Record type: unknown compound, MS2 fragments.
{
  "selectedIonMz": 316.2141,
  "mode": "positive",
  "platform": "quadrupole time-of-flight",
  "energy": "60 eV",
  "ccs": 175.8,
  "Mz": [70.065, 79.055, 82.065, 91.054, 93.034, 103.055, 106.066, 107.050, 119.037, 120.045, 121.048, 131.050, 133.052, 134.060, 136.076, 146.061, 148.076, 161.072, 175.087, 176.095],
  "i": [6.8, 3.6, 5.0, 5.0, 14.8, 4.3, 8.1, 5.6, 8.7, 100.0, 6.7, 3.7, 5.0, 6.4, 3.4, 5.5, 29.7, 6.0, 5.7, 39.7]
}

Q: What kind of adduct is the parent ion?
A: [M+H]+
Q: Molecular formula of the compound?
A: C17H25N5O
Q: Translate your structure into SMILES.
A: CCCn1c(C)nnc1CN1CCN(c2ccccc2O)CC1
Q: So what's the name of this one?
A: 2-{4-[(5-methyl-4-propyl-4H-1,2,4-triazol-3-yl)methyl]piperazin-1-yl}phenol
